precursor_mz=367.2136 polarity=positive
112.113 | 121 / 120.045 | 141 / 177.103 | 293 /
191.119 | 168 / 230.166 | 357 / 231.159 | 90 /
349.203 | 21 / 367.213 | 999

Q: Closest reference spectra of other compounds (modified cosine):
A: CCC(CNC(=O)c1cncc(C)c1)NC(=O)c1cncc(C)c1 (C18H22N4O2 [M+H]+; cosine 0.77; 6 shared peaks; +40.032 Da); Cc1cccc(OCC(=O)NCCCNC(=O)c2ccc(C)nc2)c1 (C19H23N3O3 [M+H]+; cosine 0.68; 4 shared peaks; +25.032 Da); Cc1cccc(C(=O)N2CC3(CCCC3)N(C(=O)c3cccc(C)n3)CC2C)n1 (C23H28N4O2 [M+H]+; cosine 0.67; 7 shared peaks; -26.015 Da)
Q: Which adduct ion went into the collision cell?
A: [M+H]+
Q: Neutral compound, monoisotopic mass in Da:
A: 366.2056
Q: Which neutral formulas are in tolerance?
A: C15H32Cl2N6 (-0.6 ppm), C21H26N4O2 (+2.0 ppm), C21H34OS2 (+3.3 ppm), C15H31ClN4O4 (+8.0 ppm); 42 CHNOPSFCl formulas within 10 ppm
Q: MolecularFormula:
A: C21H26N4O2
Q: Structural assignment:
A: Cc1cncc(C(=O)N2CC(C)(C)N(C(=O)c3cncc(C)c3)CC2C)c1
Q: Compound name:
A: 2,2,5-trimethyl-1,4-bis(5-methylpyridine-3-carbonyl)piperazine
Q: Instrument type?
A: Bruker timsTOF Pro 2
Q: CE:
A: 20 eV
Q: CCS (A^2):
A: 196.7
